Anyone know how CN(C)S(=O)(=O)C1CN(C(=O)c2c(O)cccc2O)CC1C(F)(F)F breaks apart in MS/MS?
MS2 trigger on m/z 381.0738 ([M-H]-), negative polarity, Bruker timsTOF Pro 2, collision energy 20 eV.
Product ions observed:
big peaks: 135.009 [C7H3O3-]; 272.054 [C12H9F3NO3-]; 381.074 [C14H16F3N2O5S-]
mid-size peaks: 108.013 [C2H6NO2S-]; 134.025 [C7H4NO2-]; 152.035 [C7H6NO3-]; 252.048; 361.068 [C14H15F2N2O5S-]
small peaks: 164.035 [C8H6NO3-]
CCS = 173.3
